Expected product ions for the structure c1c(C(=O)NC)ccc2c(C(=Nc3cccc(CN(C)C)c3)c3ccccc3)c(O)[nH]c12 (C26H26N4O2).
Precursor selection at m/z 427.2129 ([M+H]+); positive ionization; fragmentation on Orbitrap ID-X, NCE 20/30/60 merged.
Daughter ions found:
[{58.029, 20} {193.089, 12} {194.096, 29} {204.081, 13} {219.092, 24} {222.092, 14} {247.087, 9} {279.112, 9} {280.112, 16} {295.123, 14} {297.139, 20} {307.123, 12} {310.111, 19} {325.134, 66} {382.155, 100} {427.213, 58}]
